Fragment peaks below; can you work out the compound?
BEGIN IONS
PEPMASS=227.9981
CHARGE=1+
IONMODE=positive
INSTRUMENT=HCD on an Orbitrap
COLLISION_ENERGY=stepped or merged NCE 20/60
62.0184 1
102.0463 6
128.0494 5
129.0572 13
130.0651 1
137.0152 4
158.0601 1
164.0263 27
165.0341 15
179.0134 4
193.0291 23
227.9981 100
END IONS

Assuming [M+H]+, subtracting the adduct gives 227.9981 - 1.0073 = 226.9908 Da for the neutral.
Mass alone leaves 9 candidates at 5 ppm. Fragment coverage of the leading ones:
C5H4ClF2N3O3 -0.4 ppm, 78%
C10H7Cl2NO +1.6 ppm, 99%
C9H7ClNO2P +2.3 ppm, 98%
C6H8ClFNO3P -2.7 ppm, 4%
C7H6N3O2PS -4.5 ppm, 5%
Tie-break: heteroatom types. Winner C10H7Cl2NO (+1.6 ppm, RDBE 7); runner-up C9H7ClNO2P needs more element kinds.
Annotated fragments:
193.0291 C10H8ClNO+, loss of a chlorine radical (Cl)
179.0134 C9H6ClNO+, loss of CH2Cl
165.0341 C9H8ClN+, loss of CClO
164.0263 C9H7ClN+, loss of CHClO
129.0572 C9H7N+, loss of CHCl2O
128.0494 C9H6N+, loss of CH2Cl2O
What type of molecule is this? Organoheterocyclic compounds > Quinolines and derivatives > Haloquinolines
Identity: Chlorquinaldol, C10H7Cl2NO, structure Cc1ccc2c(Cl)cc(Cl)c(O)c2n1.
